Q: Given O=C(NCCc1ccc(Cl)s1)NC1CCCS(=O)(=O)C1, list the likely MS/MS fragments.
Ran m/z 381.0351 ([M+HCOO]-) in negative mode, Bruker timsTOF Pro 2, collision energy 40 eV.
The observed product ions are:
63.962:34[O2S-] 97.012:82[C5H5S-] 124.023:103[C6H6NS-] 131.017:999[C5H7O2S-] 148.043:45[C5H10NO2S-] 167.028:58[C7H7N2OS-]
